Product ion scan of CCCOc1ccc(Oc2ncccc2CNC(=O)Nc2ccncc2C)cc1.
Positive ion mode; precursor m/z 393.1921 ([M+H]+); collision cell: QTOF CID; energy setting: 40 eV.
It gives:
strong (30-100%): 109.0768 [C6H9N2+]
medium (5-30%): 135.0559 [C7H7N2O+],200.0714 [C12H10NO2+]
CCS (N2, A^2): 198.7
